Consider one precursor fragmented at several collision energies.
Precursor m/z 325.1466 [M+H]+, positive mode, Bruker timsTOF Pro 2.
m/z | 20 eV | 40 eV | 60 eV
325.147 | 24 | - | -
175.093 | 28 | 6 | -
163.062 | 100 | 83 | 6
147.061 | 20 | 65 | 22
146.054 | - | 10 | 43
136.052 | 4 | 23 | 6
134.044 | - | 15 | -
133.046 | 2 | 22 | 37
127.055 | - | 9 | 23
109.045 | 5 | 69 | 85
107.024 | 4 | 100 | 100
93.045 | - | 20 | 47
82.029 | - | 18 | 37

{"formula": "C18H17FN4O", "smiles": "C1N(c2ncnc3onc(C)c23)C(c2ccc(F)cc2)C12CCC2"}
